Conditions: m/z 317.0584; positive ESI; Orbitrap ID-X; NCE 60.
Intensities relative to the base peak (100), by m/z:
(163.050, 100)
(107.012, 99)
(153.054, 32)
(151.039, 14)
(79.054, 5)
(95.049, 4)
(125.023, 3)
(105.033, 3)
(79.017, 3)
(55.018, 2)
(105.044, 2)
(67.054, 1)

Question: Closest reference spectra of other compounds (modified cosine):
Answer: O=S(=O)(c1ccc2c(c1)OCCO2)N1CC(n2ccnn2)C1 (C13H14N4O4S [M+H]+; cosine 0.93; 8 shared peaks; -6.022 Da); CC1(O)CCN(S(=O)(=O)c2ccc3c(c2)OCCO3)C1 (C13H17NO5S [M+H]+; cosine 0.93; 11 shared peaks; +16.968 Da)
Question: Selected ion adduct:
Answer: [M+H]+
Question: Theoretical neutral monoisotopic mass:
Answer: 316.0518
Question: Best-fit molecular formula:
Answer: C15H12N2O4S
Question: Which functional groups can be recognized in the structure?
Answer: benzene ring, imidazole
Question: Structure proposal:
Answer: c1ccc2c(c1)ncn2S(=O)(=O)c1ccc2c(c1)OCCO2
